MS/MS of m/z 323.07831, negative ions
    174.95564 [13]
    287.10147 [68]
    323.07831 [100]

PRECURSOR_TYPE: [M+Cl]-. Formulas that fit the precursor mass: C13H15F3N2O2 (+1.2 ppm), C18H18ClF (+2.8 ppm), C9H17N6O3P (-3.7 ppm), C11H20F3O3P (-4.5 ppm); 17 CHNOPSFCl formulas within 5 ppm. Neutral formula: C13H15F3N2O2. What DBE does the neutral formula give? 6. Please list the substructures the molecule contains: amide; pyridine; trifluoromethyl. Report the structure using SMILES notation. O=C(NCC1CCCOC1)c1ccc(C(F)(F)F)nc1. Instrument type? Orbitrap ID-X. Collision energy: NCE 15.
